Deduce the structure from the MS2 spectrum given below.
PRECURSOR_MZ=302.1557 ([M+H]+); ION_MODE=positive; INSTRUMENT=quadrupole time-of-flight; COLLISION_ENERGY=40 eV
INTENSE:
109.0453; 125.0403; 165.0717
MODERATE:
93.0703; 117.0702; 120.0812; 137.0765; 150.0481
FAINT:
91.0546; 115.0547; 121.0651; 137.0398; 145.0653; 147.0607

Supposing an [M+H]+ ion, M works out to 302.1557 - 1.0073 = 301.1484 Da.
formula_candidates=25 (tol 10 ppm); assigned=C18H20FNO2; error=+2.0 ppm; rdbe=9
Fragment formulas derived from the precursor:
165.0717 C10H10FO+, loss of C8H11NO
150.0481 C9H7FO+, loss of C9H14NO
137.0765 C9H10F+, loss of C9H11NO2
125.0403 C7H6FO+, loss of C11H15NO
121.0651 C8H9O+, loss of C10H12FNO
120.0812 C8H10N+, loss of C10H11FO2
117.0702 C9H9+, loss of C9H12FNO2
109.0453 C7H6F+, loss of C11H15NO2; fluorobenzyl
93.0703 C7H9+, loss of C11H12FNO2
These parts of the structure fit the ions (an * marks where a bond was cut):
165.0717 *C1CCCOc2cc(F)ccc21
150.0481 *CCCOc1cc(F)ccc1*
125.0403 *COc1cc(F)ccc1*
121.0651 *Cc1ccccc1CO
The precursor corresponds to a C18H20FNO2 species with structure OCc1ccccc1CNC1CCCOc2cc(F)ccc21.
